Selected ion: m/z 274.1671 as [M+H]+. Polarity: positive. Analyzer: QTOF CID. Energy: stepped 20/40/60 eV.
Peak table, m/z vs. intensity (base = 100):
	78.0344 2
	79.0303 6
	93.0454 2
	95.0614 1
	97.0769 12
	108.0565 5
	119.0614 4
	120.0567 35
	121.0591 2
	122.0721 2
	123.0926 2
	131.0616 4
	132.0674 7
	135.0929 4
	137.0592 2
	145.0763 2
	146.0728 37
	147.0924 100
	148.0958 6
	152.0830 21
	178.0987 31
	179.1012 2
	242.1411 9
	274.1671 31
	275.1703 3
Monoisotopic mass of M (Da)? 273.1590. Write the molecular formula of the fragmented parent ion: C14H20N5O+. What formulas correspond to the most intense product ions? 178.0987 C9H12N3O+; 152.0830 C7H10N3O+; 147.0924 C9H11N2+; 146.0728 C8H8N3+; 120.0567 C6H6N3+. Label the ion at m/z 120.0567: C6H6N3+. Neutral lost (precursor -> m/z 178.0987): C5H8N2. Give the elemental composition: C14H19N5O. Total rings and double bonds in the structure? 8. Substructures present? methoxy, aniline nitrogen, pyrrolidine, imidazole, pyrimidine. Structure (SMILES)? COC1CC(c2nc(C)c(C)[nH]2)N(c2ncccn2)C1.
